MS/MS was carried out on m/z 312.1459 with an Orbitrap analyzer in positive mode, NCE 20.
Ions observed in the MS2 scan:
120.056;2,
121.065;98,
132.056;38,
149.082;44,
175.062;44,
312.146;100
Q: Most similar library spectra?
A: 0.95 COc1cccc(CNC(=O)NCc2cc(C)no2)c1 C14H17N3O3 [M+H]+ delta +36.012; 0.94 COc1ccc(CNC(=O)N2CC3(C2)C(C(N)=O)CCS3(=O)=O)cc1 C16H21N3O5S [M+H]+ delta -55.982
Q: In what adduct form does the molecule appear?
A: [M+H]+
Q: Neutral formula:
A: C16H17N5O2
Q: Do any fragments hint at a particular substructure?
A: 121.065 = methoxybenzyl
Q: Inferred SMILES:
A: COc1ccc(CNC(=O)NCc2nnc3ccccn23)cc1
